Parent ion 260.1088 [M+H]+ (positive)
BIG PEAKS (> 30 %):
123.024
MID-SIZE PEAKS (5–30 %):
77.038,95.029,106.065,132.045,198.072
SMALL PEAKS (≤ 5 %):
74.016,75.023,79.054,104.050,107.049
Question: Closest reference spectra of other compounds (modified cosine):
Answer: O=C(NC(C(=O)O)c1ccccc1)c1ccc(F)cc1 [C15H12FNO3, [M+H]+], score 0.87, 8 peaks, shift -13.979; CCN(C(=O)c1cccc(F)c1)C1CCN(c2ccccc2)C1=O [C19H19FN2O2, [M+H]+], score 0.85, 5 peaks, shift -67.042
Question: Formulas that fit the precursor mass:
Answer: C7H16ClF2N5O (+1.5 ppm), C15H14FNO2 (+2.6 ppm), C7H18FN3O4S (+5.1 ppm), C15H17NOS (-6.0 ppm); 16 CHNOPSFCl formulas within 10 ppm
Question: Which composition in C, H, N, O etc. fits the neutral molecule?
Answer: C15H14FNO2
Question: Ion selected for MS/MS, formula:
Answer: C15H15FNO2+
Question: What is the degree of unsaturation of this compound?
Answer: 9
Question: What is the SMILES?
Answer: c1cc(NC(=O)c2ccccc2F)ccc1COC
Question: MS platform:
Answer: Bruker timsTOF Pro 2
Question: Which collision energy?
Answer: 40 eV
Question: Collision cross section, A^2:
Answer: 157.8
